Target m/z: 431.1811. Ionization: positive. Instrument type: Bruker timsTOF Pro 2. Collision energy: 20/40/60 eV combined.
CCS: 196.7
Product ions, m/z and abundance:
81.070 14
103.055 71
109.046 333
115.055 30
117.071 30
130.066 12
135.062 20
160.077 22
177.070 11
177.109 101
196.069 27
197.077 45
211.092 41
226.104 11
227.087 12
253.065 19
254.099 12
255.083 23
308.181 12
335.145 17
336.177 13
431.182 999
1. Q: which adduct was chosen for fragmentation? [M+H]+
2. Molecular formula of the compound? C23H27FN2O3S
3. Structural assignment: CNS(=O)(=O)c1cccc2c1CCN(C(=O)C1(c3ccc(F)cc3)CCCCC1)C2
